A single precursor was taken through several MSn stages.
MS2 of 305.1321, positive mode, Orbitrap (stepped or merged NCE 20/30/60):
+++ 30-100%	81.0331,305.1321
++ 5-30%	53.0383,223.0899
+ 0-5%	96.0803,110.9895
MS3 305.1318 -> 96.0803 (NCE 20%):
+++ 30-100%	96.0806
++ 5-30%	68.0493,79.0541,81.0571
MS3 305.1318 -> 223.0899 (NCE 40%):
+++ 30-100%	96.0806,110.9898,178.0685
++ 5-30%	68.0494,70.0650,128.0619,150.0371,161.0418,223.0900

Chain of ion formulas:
C16H21N2O2S+ -(C10H11NO2S)-> C6H10N+
C16H21N2O2S+ -(C5H6O)-> C11H15N2OS+
1. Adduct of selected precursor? [M+H]+
2. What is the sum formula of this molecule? C16H20N2O2S
3. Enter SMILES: O=C(NCC1CCN(Cc2ccco2)CC1)c1cccs1
